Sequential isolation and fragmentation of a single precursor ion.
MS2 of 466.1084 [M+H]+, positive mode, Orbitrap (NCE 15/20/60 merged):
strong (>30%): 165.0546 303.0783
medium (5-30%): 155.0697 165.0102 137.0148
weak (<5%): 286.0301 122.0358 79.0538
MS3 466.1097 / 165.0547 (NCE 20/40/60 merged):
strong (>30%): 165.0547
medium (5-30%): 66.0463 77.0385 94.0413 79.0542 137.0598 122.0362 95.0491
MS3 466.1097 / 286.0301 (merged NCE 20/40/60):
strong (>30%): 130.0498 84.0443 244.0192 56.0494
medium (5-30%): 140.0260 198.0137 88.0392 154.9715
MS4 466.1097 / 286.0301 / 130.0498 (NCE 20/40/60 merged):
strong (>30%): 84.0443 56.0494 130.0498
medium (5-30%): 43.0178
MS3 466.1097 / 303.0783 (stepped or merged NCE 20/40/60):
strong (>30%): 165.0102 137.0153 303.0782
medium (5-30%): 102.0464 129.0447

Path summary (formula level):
C22H25ClNO6S+, minus C13H16ClNO3S gives C9H9O3+
C22H25ClNO6S+, minus C10H12O3 gives C12H13ClNO3S+, minus C7H5ClS gives C5H8NO3+
C22H25ClNO6S+, minus C5H9NO3S gives C17H16ClO3+
- Deduce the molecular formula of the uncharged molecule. C22H24ClNO6S
- SMILES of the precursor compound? COc1ccc(C(=O)CC(SCC(NC(C)=O)C(=O)O)c2ccc(Cl)cc2)cc1OC
